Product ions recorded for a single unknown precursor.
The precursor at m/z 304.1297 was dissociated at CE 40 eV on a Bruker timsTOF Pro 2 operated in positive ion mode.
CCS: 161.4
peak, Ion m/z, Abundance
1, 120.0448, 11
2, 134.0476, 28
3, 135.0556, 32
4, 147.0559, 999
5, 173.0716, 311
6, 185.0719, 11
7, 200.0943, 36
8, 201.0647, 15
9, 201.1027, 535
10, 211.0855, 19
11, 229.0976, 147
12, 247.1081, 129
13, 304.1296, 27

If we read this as [M+H]+, the neutral should be 304.1297 - 1.0073 = 303.1224 Da.
37 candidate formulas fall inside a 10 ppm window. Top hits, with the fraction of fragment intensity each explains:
C7H19ClFN7O3 +0.8 ppm, 94%
C15H17N3O4 +1.7 ppm, 98%
C9H18N7O3P +5.1 ppm, 100%
Candidate C15H17N3O4 preferred (+1.7 ppm, RDBE 9); candidates such as C9H18N7O3P achieve the same coverage only with more heteroatom kinds.
The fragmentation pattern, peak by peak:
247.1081 C13H15N2O3+, loss of C2H3NO
229.0976 C13H13N2O2+, loss of C2H5NO2
201.1027 C12H13N2O+, loss of C3H5NO3
200.0943 C12H12N2O+, loss of C3H6NO3
173.0716 C10H9N2O+, loss of C5H9NO3
147.0559 C8H7N2O+, loss of C7H11NO3
135.0556 C7H7N2O+, loss of C8H11NO3
Pieces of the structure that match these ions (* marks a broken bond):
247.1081 *OC(=O)C1CCN(c2nc3ccccc3o2)CC1
229.0976 *C(=O)C1CCN(c2nc3ccccc3o2)CC1
201.1027 *C1CCN(c2nc3ccccc3o2)CC1
200.0943 *C1CCN(c2nc3ccccc3o2)CC1
So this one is carbamoylmethyl 1-(1,3-benzoxazol-2-yl)piperidine-4-carboxylate, C15H17N3O4, with SMILES C1CC(C(=O)OCC(N)=O)CCN1c1nc2ccccc2o1.
